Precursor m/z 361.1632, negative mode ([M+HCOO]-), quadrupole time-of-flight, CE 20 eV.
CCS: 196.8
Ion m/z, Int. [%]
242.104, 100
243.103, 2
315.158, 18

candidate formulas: C15H20N6O2 (+0.7 ppm), C9H26Cl2N8 (-2.4 ppm), C20H25FS (-3.5 ppm); 31 CHNOPSFCl formulas within 10 ppm
formula: C15H20N6O2
fragments: 315.158 C15H19N6O2-; 242.104 C12H12N5O-
smiles: CNC(=O)CC1(O)CCCN(c2cncc(-n3cccn3)n2)C1
